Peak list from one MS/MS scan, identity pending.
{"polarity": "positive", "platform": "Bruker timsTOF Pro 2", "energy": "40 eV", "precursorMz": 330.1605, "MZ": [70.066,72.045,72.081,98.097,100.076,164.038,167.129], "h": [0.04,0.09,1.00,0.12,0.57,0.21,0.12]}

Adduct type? [M+H]+. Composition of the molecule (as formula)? C13H23N5O3S. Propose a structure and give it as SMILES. C(=O)(C(C)S(=O)(=O)N1CCCC(Cn2cncn2)C1)N(C)C.
